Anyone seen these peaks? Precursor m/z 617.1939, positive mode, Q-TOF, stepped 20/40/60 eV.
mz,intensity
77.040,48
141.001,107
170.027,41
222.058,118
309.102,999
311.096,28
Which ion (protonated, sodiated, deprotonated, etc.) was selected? [2M+H]+. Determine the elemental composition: C13H16N4O3S. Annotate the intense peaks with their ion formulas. 309.102 C13H17N4O3S+, 222.058 C11H12NO2S+, 141.001 C6H5O2S+, 77.040 C6H5+. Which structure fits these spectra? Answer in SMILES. O=S(=O)(c1ccccc1)N1CCC(O)(Cn2ccnn2)C1.
